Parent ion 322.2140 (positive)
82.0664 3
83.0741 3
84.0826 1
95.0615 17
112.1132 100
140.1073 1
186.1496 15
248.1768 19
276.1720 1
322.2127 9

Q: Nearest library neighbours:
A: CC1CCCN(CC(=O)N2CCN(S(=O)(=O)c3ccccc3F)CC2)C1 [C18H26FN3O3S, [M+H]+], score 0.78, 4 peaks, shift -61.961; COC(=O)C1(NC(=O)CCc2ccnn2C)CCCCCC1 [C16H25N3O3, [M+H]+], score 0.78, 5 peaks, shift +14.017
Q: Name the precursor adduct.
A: [M+H]+
Q: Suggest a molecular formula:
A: C17H27N3O3
Q: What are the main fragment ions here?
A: 248.1768 C14H22N3O+, 186.1496 C10H20NO2+, 112.1132 C7H14N+, 95.0615 C5H7N2+, 83.0741 C5H9N+
Q: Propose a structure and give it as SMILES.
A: CCCC1(C(=O)OCC)CCCN1C(=O)CCc1cnn(C)c1
Q: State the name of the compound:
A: ethyl 1-[3-(1-methyl-1H-pyrazol-4-yl)propanoyl]-2-propylpyrrolidine-2-carboxylate
Q: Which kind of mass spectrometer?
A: Bruker timsTOF Pro 2
Q: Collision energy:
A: 20/40/60 eV combined
Q: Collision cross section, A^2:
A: 258.8
